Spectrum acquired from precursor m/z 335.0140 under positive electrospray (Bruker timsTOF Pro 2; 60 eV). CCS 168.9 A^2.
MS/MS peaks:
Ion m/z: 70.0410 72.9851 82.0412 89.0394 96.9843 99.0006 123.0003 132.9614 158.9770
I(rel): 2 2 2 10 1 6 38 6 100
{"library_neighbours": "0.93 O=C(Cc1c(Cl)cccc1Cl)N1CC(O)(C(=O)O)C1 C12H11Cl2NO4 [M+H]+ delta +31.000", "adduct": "[M+H]+", "candidate_formulas": "C11H12Cl2N4O2S (+2.8 ppm), C8H10Cl2F2N4O4 (+6.0 ppm), C13H10Cl2F2N2O2 (-6.0 ppm); 116 CHNOPSFCl formulas within 10 ppm", "formula": "C11H12Cl2N4O2S", "fragments": "158.9770 C7H5Cl2+; 123.0003 C7H4Cl+; 89.0394 C7H5+", "smiles": "CN(Cc1nnc[nH]1)S(=O)(=O)Cc1ccc(Cl)c(Cl)c1"}
